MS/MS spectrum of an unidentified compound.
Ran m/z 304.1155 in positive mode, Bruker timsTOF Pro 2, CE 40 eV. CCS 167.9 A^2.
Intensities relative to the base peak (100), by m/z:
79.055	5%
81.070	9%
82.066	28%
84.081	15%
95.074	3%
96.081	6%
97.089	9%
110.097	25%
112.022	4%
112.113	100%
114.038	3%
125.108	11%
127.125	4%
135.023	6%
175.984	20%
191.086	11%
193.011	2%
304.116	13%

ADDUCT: [M+H]+
FORMULA: C12H21N3O2S2
SMILES: n1c(C)sc(S(=O)(=O)NC2CN(C)CC2(C)C)c1C
